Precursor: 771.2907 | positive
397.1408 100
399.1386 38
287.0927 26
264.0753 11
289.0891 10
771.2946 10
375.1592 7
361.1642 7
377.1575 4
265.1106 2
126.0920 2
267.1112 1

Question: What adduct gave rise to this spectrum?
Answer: [2M+Na]+
Question: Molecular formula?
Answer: C19H23ClN4O2
Question: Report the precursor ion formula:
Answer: C38H46Cl2N8NaO4+
Question: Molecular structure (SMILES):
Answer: Clc1cc(NCc2noc(C3CC3)n2)ccc1C(=O)N1CCCCC1C
Question: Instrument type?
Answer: Bruker timsTOF Pro 2
Question: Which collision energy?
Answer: stepped 20/40/60 eV
Question: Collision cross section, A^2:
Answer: 282.5
